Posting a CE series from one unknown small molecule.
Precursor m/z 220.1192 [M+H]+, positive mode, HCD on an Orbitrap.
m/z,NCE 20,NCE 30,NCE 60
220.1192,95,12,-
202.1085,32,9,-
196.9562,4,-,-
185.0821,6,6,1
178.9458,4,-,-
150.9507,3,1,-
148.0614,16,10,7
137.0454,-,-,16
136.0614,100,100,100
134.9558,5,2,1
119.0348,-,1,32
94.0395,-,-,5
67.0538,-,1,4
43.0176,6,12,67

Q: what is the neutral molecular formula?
C10H13N5O
To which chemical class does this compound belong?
Organoheterocyclic compounds / Imidazopyrimidines
Structural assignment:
CC(=CCNc1ncnc2nc[nH]c12)CO
Any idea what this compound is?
trans-Zeatin
Reported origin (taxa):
Zea mays, Solanum lycopersicum, Arabidopsis thaliana and others
